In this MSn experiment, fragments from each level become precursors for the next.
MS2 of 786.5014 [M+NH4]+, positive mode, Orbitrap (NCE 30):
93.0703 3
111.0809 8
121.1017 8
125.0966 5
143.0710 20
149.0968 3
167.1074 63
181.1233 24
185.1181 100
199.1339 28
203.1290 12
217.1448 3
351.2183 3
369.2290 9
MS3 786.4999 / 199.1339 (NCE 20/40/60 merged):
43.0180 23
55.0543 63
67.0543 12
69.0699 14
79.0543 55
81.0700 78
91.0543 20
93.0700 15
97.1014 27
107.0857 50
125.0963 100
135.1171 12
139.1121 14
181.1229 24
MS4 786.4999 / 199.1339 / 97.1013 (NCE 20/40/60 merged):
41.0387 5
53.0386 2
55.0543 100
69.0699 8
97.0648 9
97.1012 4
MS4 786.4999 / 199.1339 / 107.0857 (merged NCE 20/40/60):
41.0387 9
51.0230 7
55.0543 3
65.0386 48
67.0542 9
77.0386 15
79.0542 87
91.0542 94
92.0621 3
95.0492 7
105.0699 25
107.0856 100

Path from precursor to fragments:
C41H72NO13+, minus C30H53NO10 gives C11H19O3+, minus C4H6O3 gives C7H13+
C41H72NO13+, minus C30H53NO10 gives C11H19O3+, minus C3H8O3 gives C8H11+
- Assigned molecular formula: C41H68O13
- Canonical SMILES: OC(=O)C(C)C1CCC(CC(C)OC(=O)C(C)C2CCC(CC(C)OC(=O)C(C)C3CCC(CC(C)OC(=O)C(C)C4CCC(CC(O)CC)O4)O3)O2)O1
